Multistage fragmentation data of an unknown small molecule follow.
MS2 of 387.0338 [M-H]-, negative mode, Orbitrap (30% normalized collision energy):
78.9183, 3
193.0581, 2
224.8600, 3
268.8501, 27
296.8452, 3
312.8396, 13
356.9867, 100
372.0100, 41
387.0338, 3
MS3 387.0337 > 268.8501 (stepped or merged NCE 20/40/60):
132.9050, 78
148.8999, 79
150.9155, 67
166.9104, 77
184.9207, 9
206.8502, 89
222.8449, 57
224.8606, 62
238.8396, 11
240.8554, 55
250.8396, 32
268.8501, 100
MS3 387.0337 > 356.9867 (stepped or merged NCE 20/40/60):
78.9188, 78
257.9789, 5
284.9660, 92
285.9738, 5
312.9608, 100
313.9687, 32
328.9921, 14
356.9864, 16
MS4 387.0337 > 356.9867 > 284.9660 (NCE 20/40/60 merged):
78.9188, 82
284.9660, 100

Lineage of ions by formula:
C18H16BrN2O3- -(C2H6)-> C16H10BrN2O3-
Formula: C18H17BrN2O3
Name: SGC-GAK-1
Smiles: c1cnc2ccc(Br)cc2c1Nc1cc(OC)c(OC)c(OC)c1
